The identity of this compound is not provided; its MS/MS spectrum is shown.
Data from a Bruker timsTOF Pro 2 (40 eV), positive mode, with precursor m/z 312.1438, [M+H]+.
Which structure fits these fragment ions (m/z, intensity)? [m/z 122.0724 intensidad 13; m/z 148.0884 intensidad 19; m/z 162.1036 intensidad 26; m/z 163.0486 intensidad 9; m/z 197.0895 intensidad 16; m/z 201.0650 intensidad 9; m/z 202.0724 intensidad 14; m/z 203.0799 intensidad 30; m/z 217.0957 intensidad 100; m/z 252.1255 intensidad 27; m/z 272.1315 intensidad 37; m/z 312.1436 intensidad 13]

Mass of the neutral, [M+H]+ basis: 312.1438 - 1.0073 = 311.1365 Da
Formula: C14H16F3N5, +2.4 ppm, RDBE 8 (one of 25 candidates at 10 ppm).
Subformula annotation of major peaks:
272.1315 C14H15FN5+, loss of F2H2
252.1255 C14H14N5+, loss of F3H3
217.0957 C10H12F3N2+, loss of C4H5N3
203.0799 C9H10F3N2+, loss of C5H7N3
202.0724 C9H9F3N2+, loss of C5H8N3
197.0895 C10H11F2N2+, loss of C4H6FN3
162.1036 C9H12N3+, loss of C5H5F3N2
148.0884 C8H10N3+, loss of C6H7F3N2
122.0724 C6H8N3+, loss of C8H9F3N2
Q: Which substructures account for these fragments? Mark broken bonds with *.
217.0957 *CCCC(C*)c1nc(C(F)(F)F)cn1C
162.1036 *C1CCCN(c2ncccn2)C1
148.0884 *CCCN(C*)c1ncccn1
Note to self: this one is Cn1cc(C(F)(F)F)nc1C1CCCN(c2ncccn2)C1, C14H16F3N5.
